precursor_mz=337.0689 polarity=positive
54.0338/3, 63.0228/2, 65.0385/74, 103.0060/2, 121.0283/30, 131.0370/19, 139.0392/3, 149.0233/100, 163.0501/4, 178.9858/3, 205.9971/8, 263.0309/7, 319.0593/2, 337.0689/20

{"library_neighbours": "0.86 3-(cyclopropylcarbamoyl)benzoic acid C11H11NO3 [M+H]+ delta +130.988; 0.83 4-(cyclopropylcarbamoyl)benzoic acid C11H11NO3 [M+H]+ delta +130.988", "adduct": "[M+H]+", "candidate_formulas": "C11H17Cl2F3N2O2 (-0.9 ppm), C20H13FO2S (-1.2 ppm), C14H21ClO3S2 (-1.3 ppm), C14H13ClN4O4 (-2.7 ppm); 56 CHNOPSFCl formulas within 5 ppm", "formula": "C14H13ClN4O4", "precursor_ion": "C14H14ClN4O4+", "fragments": "163.0501 C8H7N2O2+, 149.0233 C8H5O3+, 131.0370 C5H8ClN2+, 121.0283 C7H5O2+, 65.0385 C5H5+", "smiles": "Cc1nn(C)c(C(=O)NNC(=O)c2ccc3c(c2)OCO3)c1Cl", "name": "N'-(1,3-benzodioxol-5-ylcarbonyl)-4-chloro-1,3-dimethyl-1H-pyrazole-5-carbohydrazide", "instrument": "Orbitrap ID-X, MSn scans merged into one pseudo-MS2", "collision_energy": "stepped or merged NCE 20/30/40/60"}
